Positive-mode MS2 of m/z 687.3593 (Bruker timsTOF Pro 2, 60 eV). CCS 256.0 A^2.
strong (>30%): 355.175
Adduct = [2M+Na]+
Formula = C17H24N4O3
Rdbe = 8
